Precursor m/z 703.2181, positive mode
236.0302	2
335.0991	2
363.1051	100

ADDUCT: [2M+Na]+
FORMULA: C15H15F3N4O2
INSTRUMENT: Bruker timsTOF Pro 2
COLLISION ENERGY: stepped 20/40/60 eV
CCS: 260.0
